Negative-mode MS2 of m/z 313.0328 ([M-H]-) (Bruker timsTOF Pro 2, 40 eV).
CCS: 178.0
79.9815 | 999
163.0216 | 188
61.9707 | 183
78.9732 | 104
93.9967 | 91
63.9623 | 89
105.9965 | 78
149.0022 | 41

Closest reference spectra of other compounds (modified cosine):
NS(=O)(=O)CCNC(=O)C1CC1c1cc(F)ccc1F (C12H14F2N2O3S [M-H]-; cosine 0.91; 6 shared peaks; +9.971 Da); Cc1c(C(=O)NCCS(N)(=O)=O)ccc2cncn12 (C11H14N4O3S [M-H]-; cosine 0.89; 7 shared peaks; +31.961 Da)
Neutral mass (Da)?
314.0395
MolecularFormula:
C12H14N2O4S2
SMILES:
Cc1ccc(-c2ccc(C(=O)NCCS(N)(=O)=O)s2)o1
